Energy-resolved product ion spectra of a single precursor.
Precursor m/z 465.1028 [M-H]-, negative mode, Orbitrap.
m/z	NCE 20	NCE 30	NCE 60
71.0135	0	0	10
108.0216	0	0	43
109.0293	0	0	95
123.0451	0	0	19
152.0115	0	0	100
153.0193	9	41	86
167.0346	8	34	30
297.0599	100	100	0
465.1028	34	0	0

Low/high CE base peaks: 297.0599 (C13H13O8-) / 152.0115 (C7H4O4-).
- Assigned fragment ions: 297.0599 C13H13O8-; 167.0346 C8H7O4-; 153.0193 C7H5O4-; 152.0115 C7H4O4-; 123.0451 C7H7O2-; 109.0293 C6H5O2-; 108.0216 C6H4O2-
- Molecular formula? C21H22O12
- Ontology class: Tannins / Hydrolyzable tannins
- Structure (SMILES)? COc1cc(C(=O)O)ccc1OC1OC(COC(=O)c2ccc(O)c(O)c2)C(O)C(O)C1O
